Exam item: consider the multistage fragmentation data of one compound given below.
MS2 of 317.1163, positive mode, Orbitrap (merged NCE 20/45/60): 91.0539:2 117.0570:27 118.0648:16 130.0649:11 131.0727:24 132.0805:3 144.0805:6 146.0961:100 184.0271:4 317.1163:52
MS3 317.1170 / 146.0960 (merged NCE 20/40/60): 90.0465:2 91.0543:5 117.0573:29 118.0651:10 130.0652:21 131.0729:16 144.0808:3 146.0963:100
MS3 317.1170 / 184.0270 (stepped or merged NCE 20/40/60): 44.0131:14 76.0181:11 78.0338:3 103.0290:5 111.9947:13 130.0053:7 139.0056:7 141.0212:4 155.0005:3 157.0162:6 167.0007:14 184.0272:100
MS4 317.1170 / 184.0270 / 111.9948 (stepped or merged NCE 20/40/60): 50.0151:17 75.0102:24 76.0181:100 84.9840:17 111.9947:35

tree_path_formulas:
C16H18ClN4O+, minus C6H6ClN3O gives C10H12N+
C16H18ClN4O+, minus C9H11N gives C7H7ClN3O+, minus C2H4N2O gives C5H3ClN+
Question: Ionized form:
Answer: [M+H]+
Question: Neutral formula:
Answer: C16H17ClN4O
Question: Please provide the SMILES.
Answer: NC(=O)c1cnc(N2CCC(c3ccccn3)CC2)c(Cl)c1
